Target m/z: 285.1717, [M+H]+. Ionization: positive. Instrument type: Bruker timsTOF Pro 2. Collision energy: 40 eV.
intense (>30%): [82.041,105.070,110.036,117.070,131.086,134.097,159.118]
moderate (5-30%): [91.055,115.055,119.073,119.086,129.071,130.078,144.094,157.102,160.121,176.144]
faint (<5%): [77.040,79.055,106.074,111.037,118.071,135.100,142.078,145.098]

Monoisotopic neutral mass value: 284.1637. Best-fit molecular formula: C16H20N4O. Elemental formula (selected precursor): C16H21N4O+. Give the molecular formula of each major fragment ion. 159.118 C12H15+; 134.097 C9H12N+; 110.036 C4H4N3O+; 105.070 C8H9+; 82.041 C3H4N3+. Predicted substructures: amide; benzene ring; pyrrolidine. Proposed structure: Cc1ccc(C2CC(C)N(C(=O)Cc3nc[nH]n3)C2)cc1. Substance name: 1-[2-methyl-4-(4-methylphenyl)pyrrolidin-1-yl]-2-(1H-1,2,4-triazol-3-yl)ethan-1-one.
